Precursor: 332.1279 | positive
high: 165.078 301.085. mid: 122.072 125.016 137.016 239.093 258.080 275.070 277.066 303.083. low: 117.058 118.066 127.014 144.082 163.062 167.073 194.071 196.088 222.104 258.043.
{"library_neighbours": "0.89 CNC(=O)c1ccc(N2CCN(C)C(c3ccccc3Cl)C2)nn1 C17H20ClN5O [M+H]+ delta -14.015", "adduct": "[M+H]+", "formula": "C16H18ClN5O", "diagnostic_ions": "125.016 = chlorobenzyl", "groups": "amide, tertiary amine, benzene ring, piperazine, aryl chloride", "smiles": "CN1CCN(c2ccc(C(N)=O)nn2)CC1c1ccccc1Cl", "instrument": "Bruker timsTOF Pro 2", "collision_energy": "40 eV", "ccs": "177.3"}
